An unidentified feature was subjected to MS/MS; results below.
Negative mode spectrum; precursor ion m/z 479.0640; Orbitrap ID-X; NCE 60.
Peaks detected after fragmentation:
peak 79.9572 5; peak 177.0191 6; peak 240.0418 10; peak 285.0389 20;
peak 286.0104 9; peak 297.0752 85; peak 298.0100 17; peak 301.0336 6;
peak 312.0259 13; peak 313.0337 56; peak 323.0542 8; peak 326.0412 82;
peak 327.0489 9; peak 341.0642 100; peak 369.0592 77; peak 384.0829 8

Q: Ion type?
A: [M-H]-
Q: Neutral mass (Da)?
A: 480.0726
Q: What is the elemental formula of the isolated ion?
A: C21H19O11S-
Q: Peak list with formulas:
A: 384.0829 C20H16O8-, 369.0592 C19H13O8-, 341.0642 C18H13O7-, 323.0542 C18H11O6-, 240.0418 C14H8O4-, 79.9572 O3S-
Q: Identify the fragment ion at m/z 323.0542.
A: C18H11O6-
Q: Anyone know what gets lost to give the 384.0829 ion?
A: CH3O3S
Q: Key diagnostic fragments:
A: 79.9572 = SO3 radical anion
Q: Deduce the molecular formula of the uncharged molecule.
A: C21H20O11S
Q: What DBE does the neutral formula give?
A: 12
Q: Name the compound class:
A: 1-benzopyrans
Q: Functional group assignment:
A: phenol; methoxy; sulfate ester; benzene ring
Q: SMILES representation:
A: C12CCCC(C)(Oc3c1c(O)c1c(=O)c4c(OC)c(OS(=O)(=O)O)ccc4oc1c3OC)O2
